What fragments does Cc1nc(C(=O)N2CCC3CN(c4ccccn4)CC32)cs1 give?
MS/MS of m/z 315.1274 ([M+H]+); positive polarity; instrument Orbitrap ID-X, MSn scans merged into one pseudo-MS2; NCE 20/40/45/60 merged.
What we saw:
Mass,Relative intensity
51.023,4
56.979,40
96.044,10
107.060,12
126.001,26
126.012,6
144.011,47
145.076,5
173.107,39
221.074,6
297.117,6
315.127,100
